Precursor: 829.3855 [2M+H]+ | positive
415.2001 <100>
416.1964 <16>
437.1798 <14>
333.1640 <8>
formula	C21H26N4O5
rdbe	11
instrument	Bruker timsTOF Pro 2
collision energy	20 eV
ccs	271.4
